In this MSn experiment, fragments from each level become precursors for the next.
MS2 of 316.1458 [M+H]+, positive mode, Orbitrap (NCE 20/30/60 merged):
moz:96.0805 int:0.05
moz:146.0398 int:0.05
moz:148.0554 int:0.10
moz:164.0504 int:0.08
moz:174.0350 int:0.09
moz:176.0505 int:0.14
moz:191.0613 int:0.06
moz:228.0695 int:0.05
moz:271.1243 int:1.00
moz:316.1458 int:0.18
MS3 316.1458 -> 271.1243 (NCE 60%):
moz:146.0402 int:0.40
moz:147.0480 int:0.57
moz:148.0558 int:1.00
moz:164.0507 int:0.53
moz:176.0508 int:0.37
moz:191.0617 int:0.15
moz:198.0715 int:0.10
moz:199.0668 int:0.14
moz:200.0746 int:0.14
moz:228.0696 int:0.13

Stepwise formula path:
C17H19FN3O2+ -(CH3NO)-> C16H16FN2O+
Give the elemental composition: C17H18FN3O2. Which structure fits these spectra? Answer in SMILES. NC(=O)C1(NC(=O)c2cnc3ccc(F)cc3c2)CCCCC1.
